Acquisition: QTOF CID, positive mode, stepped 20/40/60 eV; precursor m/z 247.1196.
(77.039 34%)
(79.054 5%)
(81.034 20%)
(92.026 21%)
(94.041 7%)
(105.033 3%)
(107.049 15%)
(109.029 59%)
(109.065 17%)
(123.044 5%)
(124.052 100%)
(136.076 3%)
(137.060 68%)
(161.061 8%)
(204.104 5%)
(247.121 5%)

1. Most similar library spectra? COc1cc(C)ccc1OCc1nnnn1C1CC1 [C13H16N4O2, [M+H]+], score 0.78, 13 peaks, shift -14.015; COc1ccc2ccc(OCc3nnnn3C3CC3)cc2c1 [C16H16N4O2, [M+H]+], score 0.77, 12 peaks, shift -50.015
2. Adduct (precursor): [M+H]+
3. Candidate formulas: C12H14N4O2 (+2.6 ppm), C9H18ClF3N2 (+5.1 ppm), C6H16F2N4O4 (-6.7 ppm); 11 CHNOPSFCl formulas within 10 ppm
4. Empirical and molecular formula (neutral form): C12H14N4O2
5. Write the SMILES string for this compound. COc1ccc(OCc2nnnn2C2CC2)cc1
